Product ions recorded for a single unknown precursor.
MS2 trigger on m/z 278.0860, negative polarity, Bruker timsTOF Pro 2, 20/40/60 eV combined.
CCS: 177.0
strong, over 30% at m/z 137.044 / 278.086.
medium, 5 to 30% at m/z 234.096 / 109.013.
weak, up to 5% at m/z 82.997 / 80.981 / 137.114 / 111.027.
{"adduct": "[M-H]-", "formula": "C14H17NO3S", "smiles": "O=C(O)C1CCN(C(=O)c2cc3c(s2)CCCC3)C1", "name": "1-(4,5,6,7-tetrahydro-1-benzothiophene-2-carbonyl)pyrrolidine-3-carboxylic acid"}
